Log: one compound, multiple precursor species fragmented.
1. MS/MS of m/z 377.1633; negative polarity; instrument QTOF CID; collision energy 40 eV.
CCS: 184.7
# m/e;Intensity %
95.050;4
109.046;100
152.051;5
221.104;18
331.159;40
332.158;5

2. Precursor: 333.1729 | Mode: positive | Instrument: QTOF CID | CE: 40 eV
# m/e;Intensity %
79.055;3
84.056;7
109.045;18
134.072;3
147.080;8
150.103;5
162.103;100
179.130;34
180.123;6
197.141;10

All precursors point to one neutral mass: 332.1651 from 377.1633 as [M+HCOO]-; 332.1656 from 333.1729 as [M+H]+.
Q: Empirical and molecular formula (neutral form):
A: C17H21FN4O2
Q: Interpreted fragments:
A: from the [M+H]+ precursor, 150.103 C8H12N3+, 109.045 C7H6F+, 84.056 C3H6N3+
Q: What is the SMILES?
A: Cn1cnnc1C1CC(O)C(CNC(=O)Cc2ccc(F)cc2)C1
Q: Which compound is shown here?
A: 2-(4-fluorophenyl)-N-{[(1R,2R,4S)-2-hydroxy-4-(4-methyl-4H-1,2,4-triazol-3-yl)cyclopentyl]methyl}acetamide
